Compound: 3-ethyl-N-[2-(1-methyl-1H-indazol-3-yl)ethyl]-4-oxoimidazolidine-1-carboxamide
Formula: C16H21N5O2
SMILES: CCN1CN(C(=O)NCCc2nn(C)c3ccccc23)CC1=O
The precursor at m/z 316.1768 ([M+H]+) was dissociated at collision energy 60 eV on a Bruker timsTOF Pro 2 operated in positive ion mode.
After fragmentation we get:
**HIGH (30-100%)** 159.0921 [C10H11N2+], 144.0687 [C9H8N2+], 119.0609 [C7H7N2+], 117.0579
**MID (5-30%)** 118.0588, 106.0654, 92.0498, 77.0390 [C6H5+]
Collision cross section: 179.8
